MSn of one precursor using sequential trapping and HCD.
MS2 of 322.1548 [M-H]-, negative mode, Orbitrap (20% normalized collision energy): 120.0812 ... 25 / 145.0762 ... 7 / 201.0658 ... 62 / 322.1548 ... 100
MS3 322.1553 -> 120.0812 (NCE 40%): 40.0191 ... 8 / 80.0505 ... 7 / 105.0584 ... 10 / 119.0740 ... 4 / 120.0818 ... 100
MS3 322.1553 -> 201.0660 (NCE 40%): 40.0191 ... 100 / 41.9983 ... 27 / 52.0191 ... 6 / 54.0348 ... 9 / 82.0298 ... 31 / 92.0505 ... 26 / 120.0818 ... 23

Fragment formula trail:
C19H20N3O2- -(C11H10N2O2)-> C8H10N-
C19H20N3O2- -(C8H11N)-> C11H9N2O2-
Formula	C19H21N3O2
Smiles	Cc1cc(C)cc(NC(=O)NC2CCN(c3ccccc3)C2=O)c1
Name	1-(3,5-DIMETHYLPHENYL)-3-(2-OXO-1-PHENYLPYRROLIDIN-3-YL)UREA
